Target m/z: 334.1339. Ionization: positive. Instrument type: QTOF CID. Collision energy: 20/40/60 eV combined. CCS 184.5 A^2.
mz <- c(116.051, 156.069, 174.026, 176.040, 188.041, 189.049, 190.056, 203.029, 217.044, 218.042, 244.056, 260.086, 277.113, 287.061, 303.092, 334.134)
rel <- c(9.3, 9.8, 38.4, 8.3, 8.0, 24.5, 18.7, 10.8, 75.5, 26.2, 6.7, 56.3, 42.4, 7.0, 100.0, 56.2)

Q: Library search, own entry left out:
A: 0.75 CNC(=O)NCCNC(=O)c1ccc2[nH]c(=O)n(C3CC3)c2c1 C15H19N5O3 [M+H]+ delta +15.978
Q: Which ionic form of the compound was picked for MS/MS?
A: [M+H]+
Q: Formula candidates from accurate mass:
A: C12H26ClFNO4P (-1.7 ppm), C15H19N5O2S (+2.0 ppm), C9H24ClN5O4S (+8.6 ppm); 56 CHNOPSFCl formulas within 10 ppm
Q: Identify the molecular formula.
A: C15H19N5O2S
Q: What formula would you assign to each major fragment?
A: 303.092 C14H15N4O2S+; 277.113 C13H17N4OS+; 260.086 C13H14N3OS+; 217.044 C11H9N2OS+; 174.026 C9H6N2S+
Q: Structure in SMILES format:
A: c1cn(-c2cccc(C(=O)NCCNC(=O)NC)c2)c(SC)n1
